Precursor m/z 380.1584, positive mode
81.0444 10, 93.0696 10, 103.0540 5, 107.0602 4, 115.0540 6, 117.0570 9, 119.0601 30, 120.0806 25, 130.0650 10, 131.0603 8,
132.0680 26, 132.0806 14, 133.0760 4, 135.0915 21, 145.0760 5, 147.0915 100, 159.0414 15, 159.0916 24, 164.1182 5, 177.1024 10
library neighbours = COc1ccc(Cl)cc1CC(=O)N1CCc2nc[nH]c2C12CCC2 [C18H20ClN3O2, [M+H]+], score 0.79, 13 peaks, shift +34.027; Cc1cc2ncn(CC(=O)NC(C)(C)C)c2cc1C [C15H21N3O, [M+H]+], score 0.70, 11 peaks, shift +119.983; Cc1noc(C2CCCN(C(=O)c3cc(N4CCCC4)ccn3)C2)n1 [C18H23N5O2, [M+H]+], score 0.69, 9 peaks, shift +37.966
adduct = [M+H]+
candidate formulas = C19H20F3N3O2 (+1.0 ppm), C18H31Cl2NOS (+2.1 ppm), C16H24ClF6N (+2.6 ppm), C15H27FN3O3PS (+4.3 ppm), C15H29Cl2F2NO3 (+4.9 ppm); 46 CHNOPSFCl formulas within 5 ppm
formula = C19H20F3N3O2
fragments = 147.0915 C9H11N2+, 132.0680 C8H8N2+, 119.0601 C7H7N2+
smiles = O=C(Cc1ccc(C(F)(F)F)cc1)N1CCc2[nH]cnc2C12CCOCC2
instrument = Orbitrap ID-X
collision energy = NCE 60%
